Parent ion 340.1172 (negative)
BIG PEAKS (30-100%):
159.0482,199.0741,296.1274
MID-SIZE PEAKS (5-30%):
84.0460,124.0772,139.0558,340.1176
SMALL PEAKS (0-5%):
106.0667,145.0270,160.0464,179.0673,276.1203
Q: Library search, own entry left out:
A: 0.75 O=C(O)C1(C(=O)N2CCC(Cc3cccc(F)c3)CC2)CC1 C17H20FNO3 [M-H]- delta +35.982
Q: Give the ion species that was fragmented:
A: [M-H]-
Q: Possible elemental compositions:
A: C8H20F4N5O3P (+1.4 ppm), C17H18F3NO3 (+1.8 ppm), C16H24NO3PS (+8.9 ppm); 59 CHNOPSFCl formulas within 10 ppm
Q: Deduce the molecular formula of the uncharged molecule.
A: C17H18F3NO3
Q: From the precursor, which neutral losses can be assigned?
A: CO2 (carbon dioxide) to 296.1274
Q: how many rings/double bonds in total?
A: 8
Q: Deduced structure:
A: O=C(O)C1(C(=O)N2CCCC(c3cccc(C(F)(F)F)c3)C2)CC1
Q: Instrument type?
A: Bruker timsTOF Pro 2
Q: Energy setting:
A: stepped 20/40/60 eV
Q: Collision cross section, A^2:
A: 178.1
